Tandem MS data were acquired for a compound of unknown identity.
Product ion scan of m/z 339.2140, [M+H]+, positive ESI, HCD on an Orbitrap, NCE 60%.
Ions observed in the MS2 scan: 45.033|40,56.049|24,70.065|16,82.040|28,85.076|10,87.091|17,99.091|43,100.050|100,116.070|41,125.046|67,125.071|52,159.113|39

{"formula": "C15H26N6O3", "rdbe": "6", "groups": "amide; methoxy; urea; piperazine", "smiles": "COCC(=O)N1CCN(C(=O)NCc2ncnn2C(C)(C)C)CC1"}
